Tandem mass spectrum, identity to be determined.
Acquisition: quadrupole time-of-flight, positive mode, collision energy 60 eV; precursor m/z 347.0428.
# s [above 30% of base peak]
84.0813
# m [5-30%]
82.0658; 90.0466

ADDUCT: [M+H]+
PRECURSOR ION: C13H20BrN2O2S+
DIAGNOSTIC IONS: 84.0813 = tetrahydropyridinium (piperidine type)
FORMULA: C13H19BrN2O2S
SMILES: Cc1c(Br)cccc1S(=O)(=O)N(C)C1CCNCC1
